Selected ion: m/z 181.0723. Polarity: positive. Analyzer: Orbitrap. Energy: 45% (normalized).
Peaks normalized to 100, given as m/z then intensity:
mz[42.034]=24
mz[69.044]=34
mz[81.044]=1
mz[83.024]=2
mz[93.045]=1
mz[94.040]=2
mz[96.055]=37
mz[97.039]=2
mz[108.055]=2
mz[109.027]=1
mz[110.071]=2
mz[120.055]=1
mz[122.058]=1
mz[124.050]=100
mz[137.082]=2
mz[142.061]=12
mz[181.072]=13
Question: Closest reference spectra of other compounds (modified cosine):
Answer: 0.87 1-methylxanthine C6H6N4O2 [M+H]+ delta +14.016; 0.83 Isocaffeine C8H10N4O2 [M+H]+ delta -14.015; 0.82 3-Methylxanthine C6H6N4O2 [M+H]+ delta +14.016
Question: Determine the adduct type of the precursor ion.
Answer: [M+H]+
Question: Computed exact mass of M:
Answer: 180.0647
Question: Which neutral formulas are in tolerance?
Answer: C7H8N4O2 (+1.7 ppm), C7H16OS2 (+4.3 ppm)
Question: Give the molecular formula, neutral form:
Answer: C7H8N4O2
Question: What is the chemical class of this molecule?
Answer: Purines and purine derivatives
Question: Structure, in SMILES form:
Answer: O=c1c2[nH]cnc2n(C)c(=O)n1C
Question: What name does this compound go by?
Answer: theophylline
Question: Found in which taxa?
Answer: Paullinia cupana, Ilex paraguariensis, Theobroma cacao, Camellia sinensis and others
